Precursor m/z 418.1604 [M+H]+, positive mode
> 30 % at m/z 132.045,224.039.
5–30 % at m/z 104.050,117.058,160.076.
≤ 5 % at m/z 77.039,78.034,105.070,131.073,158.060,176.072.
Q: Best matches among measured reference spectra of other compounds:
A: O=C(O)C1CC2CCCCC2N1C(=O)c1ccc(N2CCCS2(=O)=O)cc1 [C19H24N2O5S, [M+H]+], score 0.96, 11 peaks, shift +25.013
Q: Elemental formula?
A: C21H24FN3O3S
Q: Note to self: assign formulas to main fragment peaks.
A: 224.039 C10H10NO3S+; 160.076 C10H10NO+; 132.045 C8H6NO+; 117.058 C8H7N+; 104.050 C7H6N+; 78.034 C5H4N+
Q: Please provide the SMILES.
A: O=C(c1ccc(N2CCCS2(=O)=O)cc1)N1CCC(Nc2ccc(F)cc2)CC1
Q: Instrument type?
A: Bruker timsTOF Pro 2
Q: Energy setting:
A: 60 eV
Q: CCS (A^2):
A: 207.0
